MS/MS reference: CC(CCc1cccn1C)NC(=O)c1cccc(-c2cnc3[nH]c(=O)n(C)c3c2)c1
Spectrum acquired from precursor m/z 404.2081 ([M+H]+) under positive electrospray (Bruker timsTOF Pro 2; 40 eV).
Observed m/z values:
strong, 30-100%: 224.083 [C13H10N3O+], 252.078 [C14H10N3O2+] | medium, 5-30%: 94.066 [C6H8N+], 345.136 | weak, 0-5%: 167.062, 226.098 [C13H12N3O+]
Collision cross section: 209.1
